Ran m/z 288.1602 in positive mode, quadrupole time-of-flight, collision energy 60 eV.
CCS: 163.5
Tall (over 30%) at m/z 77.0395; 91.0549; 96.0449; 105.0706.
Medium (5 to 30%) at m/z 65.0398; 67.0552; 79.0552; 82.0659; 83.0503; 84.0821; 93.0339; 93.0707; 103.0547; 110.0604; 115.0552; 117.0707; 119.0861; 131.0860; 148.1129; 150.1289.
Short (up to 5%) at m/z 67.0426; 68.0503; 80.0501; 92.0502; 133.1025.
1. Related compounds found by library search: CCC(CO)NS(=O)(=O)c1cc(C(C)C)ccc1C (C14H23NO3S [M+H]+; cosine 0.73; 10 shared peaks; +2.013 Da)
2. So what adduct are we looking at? [M+H]+
3. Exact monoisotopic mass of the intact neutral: 287.1521
4. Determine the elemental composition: C17H21NO3
5. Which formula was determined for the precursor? C17H22NO3+
6. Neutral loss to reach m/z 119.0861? C8H11NO3
7. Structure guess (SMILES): CC12CN(C(=O)C3(C(=O)O)CC=CC3)CC1C1C=CC2C1
